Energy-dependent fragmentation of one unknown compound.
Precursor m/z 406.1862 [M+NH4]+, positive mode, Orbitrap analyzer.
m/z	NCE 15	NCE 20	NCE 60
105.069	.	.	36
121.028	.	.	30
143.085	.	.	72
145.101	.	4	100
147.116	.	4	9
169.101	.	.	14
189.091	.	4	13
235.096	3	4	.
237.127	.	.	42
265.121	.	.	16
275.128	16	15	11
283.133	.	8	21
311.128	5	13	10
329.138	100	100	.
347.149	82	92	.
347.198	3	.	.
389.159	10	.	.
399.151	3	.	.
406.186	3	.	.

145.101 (C11H13+) becomes the base peak at high energy, while 329.138 (C19H21O5+) holds that role at low energy.
Question: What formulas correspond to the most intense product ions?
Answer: 389.159 C21H25O7+, 347.149 C19H23O6+, 329.138 C19H21O5+, 311.128 C19H19O4+, 283.133 C18H19O3+, 275.128 C16H19O4+, 265.121 C18H17O2+, 237.127 C17H17O+
Question: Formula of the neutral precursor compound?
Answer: C21H24O7
Question: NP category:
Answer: Terpenoids / Diterpenoids
Question: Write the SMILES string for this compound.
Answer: O1C(=O)C2CC(OC(C)=O)C3C4CC(CC3C2(C)CC1c1ccoc1)OC4=O
Question: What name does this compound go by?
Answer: 8-epidiosbulbin E acetate
